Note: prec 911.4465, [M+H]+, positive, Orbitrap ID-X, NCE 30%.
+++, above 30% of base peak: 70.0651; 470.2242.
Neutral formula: C39H62N10O15
Formula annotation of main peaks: 470.2242 C20H32N5O8+; 70.0651 C4H8N+
Suggested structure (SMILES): CC(=O)NC(CCCCN)C(=O)N1CCCC1C(=O)NC(CO)C(=O)NC(CO)C(=O)N1CCCC1C(=O)N1CCCC1C(=O)NC(CCC(=O)O)C(=O)NC(CCC(N)=O)C(=O)O
